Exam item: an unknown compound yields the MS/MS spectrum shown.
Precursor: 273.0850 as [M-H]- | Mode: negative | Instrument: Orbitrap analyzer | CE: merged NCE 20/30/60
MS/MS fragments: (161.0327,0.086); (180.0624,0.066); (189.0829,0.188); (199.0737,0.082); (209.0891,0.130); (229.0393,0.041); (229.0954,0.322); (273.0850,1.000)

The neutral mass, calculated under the [M-H]- assumption, is 273.0850 + 1.0073 = 274.0923 Da.
15 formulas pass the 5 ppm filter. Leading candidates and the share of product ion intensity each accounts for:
C10H10N8O2 -1.4 ppm, 54%
C12H13F3N2O2 -2.3 ppm, 95%
C7H19N2O7P -2.6 ppm, 54%
m/z 189.0829 fits C12H13F3N2O2 (as C11H10FN2-) and rules out C10H10N8O2.
Scoring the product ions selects C12H13F3N2O2 (mass error -2.3 ppm, RDBE 6).
Assign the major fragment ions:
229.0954 C11H12F3N2-, loss of carbon dioxide (CO2)
209.0891 C11H11F2N2-, loss of CHFO2
189.0829 C11H10FN2-, loss of CH2F2O2
180.0624 C10H8F2N-, loss of C2H4FNO2
161.0327 C6H4F3N2-, loss of C6H8O2
Parts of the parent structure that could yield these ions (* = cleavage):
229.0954 *C1CCN(c2ccc(C(F)(F)F)cn2)CC1
161.0327 *N(*)c1ccc(C(F)(F)F)cn1
Our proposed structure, O=C(O)C1CCN(c2ccc(C(F)(F)F)cn2)CC1, matches the formula C12H13F3N2O2.
Remember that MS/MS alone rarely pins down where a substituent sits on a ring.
